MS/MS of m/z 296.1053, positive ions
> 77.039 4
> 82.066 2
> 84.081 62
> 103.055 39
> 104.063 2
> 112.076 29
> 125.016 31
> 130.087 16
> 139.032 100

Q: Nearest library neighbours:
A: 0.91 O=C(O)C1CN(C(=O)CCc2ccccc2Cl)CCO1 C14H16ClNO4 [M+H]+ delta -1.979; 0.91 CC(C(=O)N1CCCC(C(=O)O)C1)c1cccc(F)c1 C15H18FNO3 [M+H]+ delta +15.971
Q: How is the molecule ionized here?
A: [M+H]+
Q: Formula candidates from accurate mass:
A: C10H15F2N3O5 (+0.2 ppm), C8H18ClN7OS (-0.6 ppm), C15H18ClNO3 (+1.7 ppm), C11H19F2N3S2 (-2.8 ppm), C13H14FN3O4 (+4.0 ppm); 36 CHNOPSFCl formulas within 10 ppm
Q: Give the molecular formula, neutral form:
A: C15H18ClNO3
Q: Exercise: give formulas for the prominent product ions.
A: 139.032 C8H8Cl+; 103.055 C8H7+; 84.081 C5H10N+
Q: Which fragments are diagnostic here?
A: 125.016 = chlorobenzyl, 77.039 = phenyl
Q: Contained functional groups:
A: carboxylic acid; amide; benzene ring; pyrrolidine; aryl chloride
Q: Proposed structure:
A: CC1(C(=O)O)CCN(C(=O)CCc2ccccc2Cl)C1
Q: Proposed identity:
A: 1-[3-(2-chlorophenyl)propanoyl]-3-methylpyrrolidine-3-carboxylic acid
Q: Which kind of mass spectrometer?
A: Bruker timsTOF Pro 2
Q: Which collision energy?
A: 40 eV
Q: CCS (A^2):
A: 163.9
